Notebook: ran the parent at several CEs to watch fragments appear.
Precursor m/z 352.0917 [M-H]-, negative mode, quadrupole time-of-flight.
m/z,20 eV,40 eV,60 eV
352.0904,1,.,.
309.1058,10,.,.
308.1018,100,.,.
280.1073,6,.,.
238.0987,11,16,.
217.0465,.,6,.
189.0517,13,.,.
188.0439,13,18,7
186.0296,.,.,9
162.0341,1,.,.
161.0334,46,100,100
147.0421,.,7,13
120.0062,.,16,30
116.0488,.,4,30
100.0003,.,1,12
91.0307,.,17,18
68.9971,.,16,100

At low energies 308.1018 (C15H13F3N3O-) dominates the spectrum; 68.9971 (C3HO2-) does so at high energies.
Q: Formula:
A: C16H14F3N3O3
Q: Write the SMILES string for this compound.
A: Cc1cc(C(=O)NC(Cc2ccccc2)C(=O)O)nc(C(F)(F)F)n1
